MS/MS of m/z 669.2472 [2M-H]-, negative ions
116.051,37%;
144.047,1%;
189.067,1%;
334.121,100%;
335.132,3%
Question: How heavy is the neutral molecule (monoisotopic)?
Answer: 335.1270
Question: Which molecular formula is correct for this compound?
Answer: C19H17N3O3
Question: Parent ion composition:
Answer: C38H33N6O6-
Question: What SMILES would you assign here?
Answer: O=C(NCc1ccc(N2CCOC2=O)cc1)c1cc2ccccc2[nH]1
Question: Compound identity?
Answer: N-{[4-(2-oxo-1,3-oxazolidin-3-yl)phenyl]methyl}-1H-indole-2-carboxamide
Question: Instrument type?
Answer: Bruker timsTOF Pro 2
Question: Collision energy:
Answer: 60 eV
Question: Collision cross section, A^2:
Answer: 245.8
